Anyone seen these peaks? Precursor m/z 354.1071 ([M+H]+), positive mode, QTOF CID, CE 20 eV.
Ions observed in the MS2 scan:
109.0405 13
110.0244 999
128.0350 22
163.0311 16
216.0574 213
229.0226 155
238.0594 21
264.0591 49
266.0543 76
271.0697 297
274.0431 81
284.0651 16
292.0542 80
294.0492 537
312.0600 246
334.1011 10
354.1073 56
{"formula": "C16H14F3N3O3", "smiles": "C(C)(C)Oc1ccc(-c2noc(-c3cc(C)on3)n2)c(C(F)(F)F)c1"}
